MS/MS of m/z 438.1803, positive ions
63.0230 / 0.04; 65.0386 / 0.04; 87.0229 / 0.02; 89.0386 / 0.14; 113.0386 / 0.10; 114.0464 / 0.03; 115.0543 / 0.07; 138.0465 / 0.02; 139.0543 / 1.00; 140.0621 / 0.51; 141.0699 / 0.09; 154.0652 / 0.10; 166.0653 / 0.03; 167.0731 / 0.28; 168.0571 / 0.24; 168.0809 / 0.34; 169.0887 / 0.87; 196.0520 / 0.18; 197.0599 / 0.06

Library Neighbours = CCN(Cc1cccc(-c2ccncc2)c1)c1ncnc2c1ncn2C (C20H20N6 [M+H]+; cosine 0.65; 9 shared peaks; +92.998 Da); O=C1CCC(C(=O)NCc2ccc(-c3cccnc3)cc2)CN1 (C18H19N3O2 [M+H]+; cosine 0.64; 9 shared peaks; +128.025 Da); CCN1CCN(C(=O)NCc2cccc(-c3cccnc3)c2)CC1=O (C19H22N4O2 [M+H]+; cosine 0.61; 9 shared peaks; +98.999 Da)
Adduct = [M+H]+
Neutral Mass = 437.1739
Formula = C27H23N3O3
Smiles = CN(Cc1cccc(-c2ccncc2)c1)C(=O)Oc1ccc(-c2ccc(C(N)=O)cc2)cc1
Instrument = Orbitrap ID-X, MSn scans merged into one pseudo-MS2
Collision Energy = merged NCE 20/40/45/60
